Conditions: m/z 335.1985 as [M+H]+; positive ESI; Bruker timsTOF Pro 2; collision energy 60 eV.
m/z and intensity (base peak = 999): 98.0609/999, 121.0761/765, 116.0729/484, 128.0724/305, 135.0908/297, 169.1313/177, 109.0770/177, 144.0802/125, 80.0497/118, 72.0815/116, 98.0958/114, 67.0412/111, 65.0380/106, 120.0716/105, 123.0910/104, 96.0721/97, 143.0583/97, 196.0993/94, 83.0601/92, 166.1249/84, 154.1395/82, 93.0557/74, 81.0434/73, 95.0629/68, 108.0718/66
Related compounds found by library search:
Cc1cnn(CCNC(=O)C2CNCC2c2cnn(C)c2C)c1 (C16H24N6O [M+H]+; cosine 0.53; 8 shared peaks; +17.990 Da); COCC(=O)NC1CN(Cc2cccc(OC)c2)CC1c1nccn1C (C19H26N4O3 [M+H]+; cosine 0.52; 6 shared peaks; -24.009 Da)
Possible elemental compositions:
C21H25F3 (+1.2 ppm), C19H22N6 (+1.9 ppm), C18H26N2O4 (+5.9 ppm), C13H26F4N2O3 (+9.8 ppm); 30 CHNOPSFCl formulas within 10 ppm
What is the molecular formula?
C19H22N6
Give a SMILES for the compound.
Cc1nc(Nc2ccccc2)cc(N2CCC(c3nccn3C)C2)n1
Which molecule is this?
2-methyl-6-[3-(1-methyl-1H-imidazol-2-yl)pyrrolidin-1-yl]-N-phenylpyrimidin-4-amine
